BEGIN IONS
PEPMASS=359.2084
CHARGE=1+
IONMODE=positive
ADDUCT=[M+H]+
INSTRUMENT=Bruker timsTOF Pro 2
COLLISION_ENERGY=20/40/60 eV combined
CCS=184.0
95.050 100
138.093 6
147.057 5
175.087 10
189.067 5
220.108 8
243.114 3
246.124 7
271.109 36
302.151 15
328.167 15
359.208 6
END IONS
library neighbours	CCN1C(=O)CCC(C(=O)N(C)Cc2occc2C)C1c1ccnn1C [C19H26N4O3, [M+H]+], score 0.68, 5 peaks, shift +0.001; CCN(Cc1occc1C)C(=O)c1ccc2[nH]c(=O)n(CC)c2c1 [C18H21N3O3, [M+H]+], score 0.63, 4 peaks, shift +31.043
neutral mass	358.2005
formula	C19H26N4O3
fragments	328.167 C18H22N3O3+, 302.151 C16H20N3O3+, 220.108 C11H14N3O2+, 175.087 C10H11N2O+, 95.050 C6H7O+
smiles	CCN(Cc1occc1C)C(=O)C1CCC(=O)N(C)C1c1ccnn1C
